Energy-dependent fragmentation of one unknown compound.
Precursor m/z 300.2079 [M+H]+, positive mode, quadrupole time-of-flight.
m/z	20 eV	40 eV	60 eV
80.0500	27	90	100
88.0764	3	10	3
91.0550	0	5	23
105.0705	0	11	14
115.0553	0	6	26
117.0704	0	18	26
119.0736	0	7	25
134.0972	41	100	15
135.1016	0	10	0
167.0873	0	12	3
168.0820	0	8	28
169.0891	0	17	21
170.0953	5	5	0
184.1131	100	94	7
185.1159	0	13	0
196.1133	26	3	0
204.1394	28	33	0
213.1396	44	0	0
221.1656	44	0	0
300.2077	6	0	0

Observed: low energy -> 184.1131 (C13H14N+) base peak; high energy -> 80.0500 (C5H6N+) base peak.
Fragments: 221.1656 C13H21N2O+, 213.1396 C14H17N2+, 204.1394 C13H18NO+, 196.1133 C14H14N+, 184.1131 C13H14N+, 169.0891 C12H11N+, 168.0820 C12H10N+, 134.0972 C9H12N+
Formula: C18H25N3O
Smiles: Cc1cccc(C(CNCc2cc[nH]c2)N2CCOCC2)c1
